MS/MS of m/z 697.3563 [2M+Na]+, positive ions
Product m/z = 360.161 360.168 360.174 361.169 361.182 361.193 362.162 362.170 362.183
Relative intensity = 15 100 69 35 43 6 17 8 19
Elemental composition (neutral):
C17H27N3O2S
MS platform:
Bruker timsTOF Pro 2
Collision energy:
20 eV
CCS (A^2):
252.7
